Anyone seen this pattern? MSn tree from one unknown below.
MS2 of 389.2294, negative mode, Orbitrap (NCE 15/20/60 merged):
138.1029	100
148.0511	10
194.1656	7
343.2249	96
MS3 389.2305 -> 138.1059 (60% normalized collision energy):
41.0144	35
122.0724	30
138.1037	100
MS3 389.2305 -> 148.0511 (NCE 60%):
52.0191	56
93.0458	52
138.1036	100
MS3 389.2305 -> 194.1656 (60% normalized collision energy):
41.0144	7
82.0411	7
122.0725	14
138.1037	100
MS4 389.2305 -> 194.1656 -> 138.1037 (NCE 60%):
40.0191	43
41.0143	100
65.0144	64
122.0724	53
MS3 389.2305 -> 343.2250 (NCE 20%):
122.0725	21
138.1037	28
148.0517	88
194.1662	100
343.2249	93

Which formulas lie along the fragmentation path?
C19H29N6O3- -(C12H23N3O2)-> C7H6N3O-
C19H29N6O3- -(C8H9N3O3)-> C11H20N3- -(C4H8)-> C7H12N3-
C19H29N6O3- -(CH2O2)-> C18H27N6O-
1. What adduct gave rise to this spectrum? [M+HCOO]-
2. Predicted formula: C18H28N6O
3. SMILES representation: Cc1nccc(CNC(=O)Nc2cc(C(C)(C)C)nn2C(C)(C)C)n1
